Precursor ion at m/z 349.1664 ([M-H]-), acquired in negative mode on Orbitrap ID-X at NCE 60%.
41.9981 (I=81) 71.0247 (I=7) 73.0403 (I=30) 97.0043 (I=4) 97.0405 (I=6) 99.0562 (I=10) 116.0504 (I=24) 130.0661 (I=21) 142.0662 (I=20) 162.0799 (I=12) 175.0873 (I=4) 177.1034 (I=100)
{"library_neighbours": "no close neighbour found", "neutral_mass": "350.1743", "candidate_formulas": "C20H22N4O2 (-1.7 ppm), C9H24F2N6O6 (+3.2 ppm), C13H22N10S (-3.7 ppm); 24 CHNOPSFCl formulas within 5 ppm", "formula": "C20H22N4O2", "smiles": "CC(NC(=O)C(Cc1c[nH]c2ccccc12)NC(N)=O)c1ccccc1"}
